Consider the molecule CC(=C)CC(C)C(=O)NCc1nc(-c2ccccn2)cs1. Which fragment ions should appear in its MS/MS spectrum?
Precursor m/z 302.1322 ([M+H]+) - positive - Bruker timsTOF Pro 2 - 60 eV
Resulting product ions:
83.0855, 2 (C6H11+) / 91.0418, 2 (C6H5N+) / 134.0062, 8 / 135.0142, 100 / 137.0106, 6 /
163.0335, 3 (C8H7N2S+) / 175.0329, 6 (C9H7N2S+)
Ion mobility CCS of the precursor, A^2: 172.3
